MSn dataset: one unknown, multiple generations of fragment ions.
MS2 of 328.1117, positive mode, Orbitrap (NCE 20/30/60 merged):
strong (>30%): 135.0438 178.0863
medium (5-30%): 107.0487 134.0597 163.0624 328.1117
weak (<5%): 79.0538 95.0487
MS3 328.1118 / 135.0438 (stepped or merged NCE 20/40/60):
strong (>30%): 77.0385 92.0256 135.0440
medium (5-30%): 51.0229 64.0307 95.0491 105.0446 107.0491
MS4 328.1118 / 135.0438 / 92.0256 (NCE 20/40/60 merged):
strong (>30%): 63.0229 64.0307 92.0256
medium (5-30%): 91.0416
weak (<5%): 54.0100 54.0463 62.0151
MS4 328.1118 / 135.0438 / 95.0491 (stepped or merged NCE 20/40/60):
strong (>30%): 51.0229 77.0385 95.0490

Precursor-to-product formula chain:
C17H18N3O2S+, minus C9H11N3S gives C8H7O2+, minus C2H3O gives C6H4O+
C17H18N3O2S+, minus C9H11N3S gives C8H7O2+, minus C2O gives C6H7O+
Q: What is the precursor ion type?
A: [M+H]+
Q: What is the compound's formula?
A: C17H17N3O2S
Q: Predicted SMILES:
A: COc1ccccc1C(=O)NCCn1ccc(-c2cccs2)n1
